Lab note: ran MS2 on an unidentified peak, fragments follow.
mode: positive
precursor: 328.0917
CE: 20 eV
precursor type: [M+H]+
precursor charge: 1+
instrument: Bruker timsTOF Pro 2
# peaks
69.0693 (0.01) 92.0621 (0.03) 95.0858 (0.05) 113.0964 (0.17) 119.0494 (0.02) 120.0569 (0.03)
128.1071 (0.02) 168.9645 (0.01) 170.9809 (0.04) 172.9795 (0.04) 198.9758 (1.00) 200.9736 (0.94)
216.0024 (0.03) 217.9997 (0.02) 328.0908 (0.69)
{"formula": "C15H22BrNO2", "smiles": "COc1c(Br)cccc1CNC(C)C1CCOCC1"}
